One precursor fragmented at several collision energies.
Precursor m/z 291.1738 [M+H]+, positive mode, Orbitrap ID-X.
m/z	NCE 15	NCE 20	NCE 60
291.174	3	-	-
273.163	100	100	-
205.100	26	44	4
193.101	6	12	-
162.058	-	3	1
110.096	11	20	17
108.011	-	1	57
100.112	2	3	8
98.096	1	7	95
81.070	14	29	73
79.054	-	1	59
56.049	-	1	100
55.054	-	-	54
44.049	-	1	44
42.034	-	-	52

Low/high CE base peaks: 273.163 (C13H25N2O2S+) / 56.049 (C3H6N+).
- Which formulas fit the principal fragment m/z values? 273.163 C13H25N2O2S+; 205.100 C8H17N2O2S+; 193.101 C7H17N2O2S+; 110.096 C7H12N+; 108.011 C2H6NO2S+; 98.096 C6H12N+; 81.070 C6H9+; 79.054 C6H7+
- Identify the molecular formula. C13H26N2O3S
- Resolved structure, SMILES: C1CC(C)CCN1S(=O)(=O)N(C)CC1(O)CCCC1
